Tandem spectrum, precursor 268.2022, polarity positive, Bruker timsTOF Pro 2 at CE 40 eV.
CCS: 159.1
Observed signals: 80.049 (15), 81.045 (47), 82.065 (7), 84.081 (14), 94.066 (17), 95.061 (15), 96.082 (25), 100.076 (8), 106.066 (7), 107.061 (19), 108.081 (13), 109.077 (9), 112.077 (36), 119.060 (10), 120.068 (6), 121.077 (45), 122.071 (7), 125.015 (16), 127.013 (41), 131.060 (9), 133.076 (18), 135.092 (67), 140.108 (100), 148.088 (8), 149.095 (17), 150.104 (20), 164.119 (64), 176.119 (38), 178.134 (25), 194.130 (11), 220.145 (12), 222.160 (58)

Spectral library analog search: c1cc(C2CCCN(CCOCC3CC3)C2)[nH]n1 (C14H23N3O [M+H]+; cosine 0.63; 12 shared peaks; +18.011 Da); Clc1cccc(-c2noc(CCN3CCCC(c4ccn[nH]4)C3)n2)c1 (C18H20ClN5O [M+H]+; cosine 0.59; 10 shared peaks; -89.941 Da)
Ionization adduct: [M+H]+
Candidate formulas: C14H25N3O2 (+0.9 ppm), C7H25N9S (-1.6 ppm), C11H26FN3O3 (-3.4 ppm), C9H26ClN7 (+4.1 ppm), C7H22FN9O (+6.7 ppm)
Predicted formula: C14H25N3O2
Molecular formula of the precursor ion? C14H26N3O2+
Which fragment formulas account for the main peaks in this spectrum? 164.119 C9H14N3+; 140.108 C8H14NO+; 135.092 C8H11N2+
Which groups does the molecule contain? tertiary amine, piperidine, pyrazole
Canonical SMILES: c1cc(C2CCCN(CC(OCC)OCC)C2)[nH]n1
Best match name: 1-(2,2-diethoxyethyl)-3-(1H-pyrazol-5-yl)piperidine
